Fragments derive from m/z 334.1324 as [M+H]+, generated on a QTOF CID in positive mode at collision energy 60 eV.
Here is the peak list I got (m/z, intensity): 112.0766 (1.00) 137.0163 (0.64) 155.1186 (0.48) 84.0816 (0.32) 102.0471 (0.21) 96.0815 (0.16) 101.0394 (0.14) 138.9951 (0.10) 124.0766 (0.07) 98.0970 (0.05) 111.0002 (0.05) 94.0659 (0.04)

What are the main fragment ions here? 155.1186 C8H15N2O+, 124.0766 C7H10NO+, 112.0766 C6H10NO+, 111.0002 C6H4Cl+, 98.0970 C6H12N+, 96.0815 C6H10N+, 94.0659 C6H8N+, 84.0816 C5H10N+
Which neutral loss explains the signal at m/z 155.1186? C9H6ClNO
Which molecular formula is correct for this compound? C17H20ClN3O2
Structural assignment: CNC(=O)C1CCCN(Cc2ncc(-c3cccc(Cl)c3)o2)C1
